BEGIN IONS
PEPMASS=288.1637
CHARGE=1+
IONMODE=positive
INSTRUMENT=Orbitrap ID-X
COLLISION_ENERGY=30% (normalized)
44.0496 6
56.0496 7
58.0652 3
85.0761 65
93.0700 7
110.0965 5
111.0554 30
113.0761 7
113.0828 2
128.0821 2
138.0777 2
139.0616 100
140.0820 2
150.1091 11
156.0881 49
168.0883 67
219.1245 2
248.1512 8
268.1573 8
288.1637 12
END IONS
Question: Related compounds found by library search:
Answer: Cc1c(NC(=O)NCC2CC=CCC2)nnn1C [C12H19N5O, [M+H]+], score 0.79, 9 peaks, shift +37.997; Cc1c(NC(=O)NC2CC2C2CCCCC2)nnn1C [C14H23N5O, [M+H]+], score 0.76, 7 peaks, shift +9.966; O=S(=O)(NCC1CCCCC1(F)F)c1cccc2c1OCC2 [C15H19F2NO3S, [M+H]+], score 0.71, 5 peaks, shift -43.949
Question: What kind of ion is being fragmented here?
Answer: [M+H]+
Question: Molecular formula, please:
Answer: C12H19F2N5O
Question: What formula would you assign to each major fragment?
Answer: 268.1573 C12H19FN5O+, 248.1512 C12H18N5O+, 168.0883 C6H10N5O+, 156.0881 C5H10N5O+, 150.1091 C7H14F2N+, 139.0616 C5H7N4O+, 111.0554 C5H7N2O+, 85.0761 C4H9N2+
Question: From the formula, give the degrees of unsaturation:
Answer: 5
Question: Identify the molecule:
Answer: 1-[(2,2-difluorocyclohexyl)methyl]-3-(1,5-dimethyl-1H-1,2,3-triazol-4-yl)urea
Question: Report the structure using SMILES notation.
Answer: Cc1c(NC(=O)NCC2CCCCC2(F)F)nnn1C
